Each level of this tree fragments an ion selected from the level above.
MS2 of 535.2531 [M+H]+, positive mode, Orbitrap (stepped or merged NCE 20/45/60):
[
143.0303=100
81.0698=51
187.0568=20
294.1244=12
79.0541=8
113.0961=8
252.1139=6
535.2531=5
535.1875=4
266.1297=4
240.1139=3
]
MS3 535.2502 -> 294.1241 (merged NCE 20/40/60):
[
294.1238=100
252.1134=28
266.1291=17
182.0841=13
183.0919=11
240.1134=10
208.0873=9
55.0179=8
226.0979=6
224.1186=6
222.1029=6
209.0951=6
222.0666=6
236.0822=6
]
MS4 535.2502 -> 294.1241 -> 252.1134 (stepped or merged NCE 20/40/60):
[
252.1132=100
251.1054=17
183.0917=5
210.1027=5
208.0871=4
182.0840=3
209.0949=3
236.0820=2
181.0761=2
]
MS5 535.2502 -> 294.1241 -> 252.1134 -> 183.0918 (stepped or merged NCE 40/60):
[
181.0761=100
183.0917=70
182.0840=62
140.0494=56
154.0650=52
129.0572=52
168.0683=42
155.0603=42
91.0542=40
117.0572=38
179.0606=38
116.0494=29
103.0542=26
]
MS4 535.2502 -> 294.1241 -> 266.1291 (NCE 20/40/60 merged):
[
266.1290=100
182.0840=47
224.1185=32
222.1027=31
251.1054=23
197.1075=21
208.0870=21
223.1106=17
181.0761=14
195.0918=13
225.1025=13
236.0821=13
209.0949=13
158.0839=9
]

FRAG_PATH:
C30H33F2N4O3+ -(C13H17F2NO)-> C17H16N3O2+ -(C2H2O)-> C15H14N3O+
C30H33F2N4O3+ -(C13H17F2NO)-> C17H16N3O2+ -(CO)-> C16H16N3O+
Elemental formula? C30H32F2N4O3
What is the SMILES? COC1CCC(n2c(C3CCCC(=O)N3c3ccc(F)c(F)c3)nc3cc(-c4c(C)noc4C)ccc32)CC1
Library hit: Inobrodib
